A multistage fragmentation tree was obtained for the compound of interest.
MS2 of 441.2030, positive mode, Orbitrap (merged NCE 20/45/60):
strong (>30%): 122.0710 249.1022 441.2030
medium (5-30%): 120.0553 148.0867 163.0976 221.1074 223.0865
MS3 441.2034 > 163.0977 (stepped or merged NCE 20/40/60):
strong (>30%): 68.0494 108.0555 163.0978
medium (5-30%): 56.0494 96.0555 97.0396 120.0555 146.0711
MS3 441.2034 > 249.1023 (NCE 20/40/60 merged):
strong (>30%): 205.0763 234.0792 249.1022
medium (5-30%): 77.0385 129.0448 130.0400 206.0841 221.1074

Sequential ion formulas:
C25H25N6O2+ -(C17H14N2O2)-> C8H11N4+
C25H25N6O2+ -(C9H12N4O)-> C16H13N2O+
Q: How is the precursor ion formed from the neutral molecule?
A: [M+H]+
Q: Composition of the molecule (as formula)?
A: C25H24N6O2
Q: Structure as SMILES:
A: CC(Oc1ccc(-c2cnc3ccccc3n2)cc1)C(=O)N1CCN(c2ncccn2)CC1
Q: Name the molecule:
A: 1-[4-(PYRIMIDIN-2-YL)PIPERAZIN-1-YL]-2-[4-(QUINOXALIN-2-YL)PHENOXY]PROPAN-1-ONE
